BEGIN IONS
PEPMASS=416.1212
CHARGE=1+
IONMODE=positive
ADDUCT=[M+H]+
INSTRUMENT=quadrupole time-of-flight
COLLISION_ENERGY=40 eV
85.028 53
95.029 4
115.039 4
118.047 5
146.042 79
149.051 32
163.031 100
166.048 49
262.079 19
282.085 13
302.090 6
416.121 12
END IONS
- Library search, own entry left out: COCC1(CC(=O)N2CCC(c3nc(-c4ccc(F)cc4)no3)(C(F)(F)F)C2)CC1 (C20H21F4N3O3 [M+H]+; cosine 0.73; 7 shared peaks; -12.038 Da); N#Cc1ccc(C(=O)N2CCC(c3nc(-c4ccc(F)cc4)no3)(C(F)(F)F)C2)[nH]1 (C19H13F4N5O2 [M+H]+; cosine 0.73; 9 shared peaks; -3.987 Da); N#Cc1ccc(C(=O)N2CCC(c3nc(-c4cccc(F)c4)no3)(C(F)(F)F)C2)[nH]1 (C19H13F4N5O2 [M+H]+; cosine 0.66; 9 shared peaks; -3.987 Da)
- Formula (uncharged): C18H17F4N3O4
- Top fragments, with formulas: 282.085 C13H11F3N3O+; 262.079 C13H10F2N3O+; 166.048 C6H7F3NO+; 149.051 C8H6FN2+; 146.042 C6H6F2NO+; 118.047 C5H6F2N+; 95.029 C6H4F+; 85.028 C4H5O2+
- Which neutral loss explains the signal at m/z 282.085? C5H7FO3
- Structure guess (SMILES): O=C(N1CCC(c2nc(-c3cccc(F)c3)no2)(C(F)(F)F)C1)C1(CO)COC1
